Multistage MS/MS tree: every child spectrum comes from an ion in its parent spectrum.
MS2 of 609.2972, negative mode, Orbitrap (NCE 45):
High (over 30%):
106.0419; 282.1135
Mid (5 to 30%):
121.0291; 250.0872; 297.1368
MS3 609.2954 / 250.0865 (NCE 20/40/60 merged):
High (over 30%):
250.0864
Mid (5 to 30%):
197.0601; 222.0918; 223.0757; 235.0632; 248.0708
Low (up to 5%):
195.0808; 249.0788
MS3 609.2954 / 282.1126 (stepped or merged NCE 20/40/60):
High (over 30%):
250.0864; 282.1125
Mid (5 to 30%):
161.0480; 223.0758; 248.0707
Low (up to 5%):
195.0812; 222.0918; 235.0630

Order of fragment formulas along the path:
C37H41N2O6-, minus C21H29NO4 gives C16H12NO2-
C37H41N2O6-, minus C20H25NO3 gives C17H16NO3-
ADDUCT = [M-H]-
FORMULA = C37H42N2O6
CLASS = Isoquinolines and derivatives / Benzylisoquinolines
SMILES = COc1cc2c(cc1OC)C(Cc1ccc(O)c(Oc3cc4c(cc3OC)CCN(C)C4Cc3ccc(O)cc3)c1)N(C)CC2
NAME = Liensinine
REPORTED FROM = Nelumbo nucifera
